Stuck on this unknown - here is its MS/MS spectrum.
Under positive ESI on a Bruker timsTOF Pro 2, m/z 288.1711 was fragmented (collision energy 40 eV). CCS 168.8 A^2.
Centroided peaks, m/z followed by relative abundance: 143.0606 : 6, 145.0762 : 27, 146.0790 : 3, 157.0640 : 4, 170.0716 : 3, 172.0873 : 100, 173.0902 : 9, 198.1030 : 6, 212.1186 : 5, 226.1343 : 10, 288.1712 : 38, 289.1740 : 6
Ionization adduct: [M+H]+
Neutral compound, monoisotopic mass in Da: 287.1634
What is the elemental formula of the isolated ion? C16H22N3O2+
Fragment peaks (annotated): 226.1343 C14H16N3+, 212.1186 C13H14N3+, 198.1030 C12H12N3+, 172.0873 C10H10N3+, 145.0762 C9H9N2+, 143.0606 C9H7N2+
Which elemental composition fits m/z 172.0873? C10H10N3+
m/z 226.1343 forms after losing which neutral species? C2H6O2
Which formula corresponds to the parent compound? C16H21N3O2
Unsaturation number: 8
Groups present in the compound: alcohol; aniline nitrogen; benzene ring; piperidine; pyrimidine
What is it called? 2-{[1-(5-methylquinazolin-4-yl)piperidin-4-yl]oxy}ethan-1-ol
Structure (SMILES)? Cc1cccc2ncnc(N3CCC(OCCO)CC3)c12
